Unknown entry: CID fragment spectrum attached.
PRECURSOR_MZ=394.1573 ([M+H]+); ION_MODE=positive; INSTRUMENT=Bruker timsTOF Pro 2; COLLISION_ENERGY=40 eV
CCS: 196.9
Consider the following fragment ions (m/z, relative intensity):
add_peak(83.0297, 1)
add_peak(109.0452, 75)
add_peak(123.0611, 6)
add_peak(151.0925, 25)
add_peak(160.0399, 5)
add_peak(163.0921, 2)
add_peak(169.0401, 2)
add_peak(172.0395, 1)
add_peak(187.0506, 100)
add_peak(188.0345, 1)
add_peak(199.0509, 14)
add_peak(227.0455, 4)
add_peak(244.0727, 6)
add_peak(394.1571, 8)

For [M+H]+ the neutral molecule weighs 394.1573 - 1.0073 = 393.1500.
Taking C22H20FN3O3 from the 118 candidates at 10 ppm (+2.9 ppm error, RDBE 14).
Sub-formulas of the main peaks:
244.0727 C12H10N3O3+, loss of C10H11F
227.0455 C12H7N2O3+, loss of C10H14FN
187.0506 C10H7N2O2+, loss of C12H14FNO
151.0925 C10H12F+, loss of C12H9N3O3
109.0452 C7H6F+, loss of C15H15N3O3; fluorobenzyl
Explained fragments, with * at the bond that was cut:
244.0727 *NC(=O)Cn1cnc2c(oc3ccccc32)c1=O
227.0455 *C(=O)Cn1cnc2c(oc3ccccc32)c1=O
187.0506 *n1cnc2c(oc3ccccc32)c1=O
151.0925 *C(c1ccc(F)cc1)C(C)C
ID: CC(C)C(NC(=O)Cn1cnc2c(oc3ccccc32)c1=O)c1ccc(F)cc1  FORMULA: C22H20FN3O3
